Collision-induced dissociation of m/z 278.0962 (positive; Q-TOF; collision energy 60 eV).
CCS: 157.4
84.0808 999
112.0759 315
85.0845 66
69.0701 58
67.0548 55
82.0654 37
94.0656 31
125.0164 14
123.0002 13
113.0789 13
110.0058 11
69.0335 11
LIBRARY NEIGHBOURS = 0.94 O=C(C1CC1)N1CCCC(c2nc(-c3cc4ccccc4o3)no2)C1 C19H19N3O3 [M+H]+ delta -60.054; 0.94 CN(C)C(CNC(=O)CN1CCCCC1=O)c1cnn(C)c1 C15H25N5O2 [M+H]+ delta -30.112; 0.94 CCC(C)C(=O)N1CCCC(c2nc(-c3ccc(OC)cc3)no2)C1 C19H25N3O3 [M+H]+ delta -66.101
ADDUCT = [M+H]+
FORMULA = C13H15N3O2S
SMILES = CC(=O)N1CCCC(c2nc(-c3ccsc3)no2)C1
